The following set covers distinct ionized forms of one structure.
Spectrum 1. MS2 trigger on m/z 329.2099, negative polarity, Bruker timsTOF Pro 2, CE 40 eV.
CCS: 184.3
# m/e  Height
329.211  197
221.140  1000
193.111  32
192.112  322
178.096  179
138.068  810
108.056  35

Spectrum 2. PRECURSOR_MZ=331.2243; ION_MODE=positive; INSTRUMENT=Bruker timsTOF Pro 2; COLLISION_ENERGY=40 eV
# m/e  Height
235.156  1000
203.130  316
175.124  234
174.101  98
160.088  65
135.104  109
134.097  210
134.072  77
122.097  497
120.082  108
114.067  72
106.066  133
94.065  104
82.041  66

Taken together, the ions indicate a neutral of 330.2172 from 329.2099 as [M-H]-; 330.2170 from 331.2243 as [M+H]+.
Composition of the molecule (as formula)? C17H26N6O
Main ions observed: from the [M-H]- precursor, 221.140 C11H17N4O-, 193.111 C9H13N4O-, 138.068 C6H8N3O-, 108.056 C5H6N3-
Tentative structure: COCc1n[nH]c(C2CN(CCc3ccnn3C)CC2C2CC2)n1
